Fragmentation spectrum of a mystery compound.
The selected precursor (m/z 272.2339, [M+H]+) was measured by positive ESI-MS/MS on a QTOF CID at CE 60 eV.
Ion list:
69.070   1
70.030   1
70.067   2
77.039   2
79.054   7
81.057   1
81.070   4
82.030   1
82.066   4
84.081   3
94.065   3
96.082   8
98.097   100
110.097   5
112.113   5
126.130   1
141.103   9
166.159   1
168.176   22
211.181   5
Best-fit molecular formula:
C14H29N3O2
Suggested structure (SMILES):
CC(C)CCN1CCC(CNC(=O)NCCO)CC1
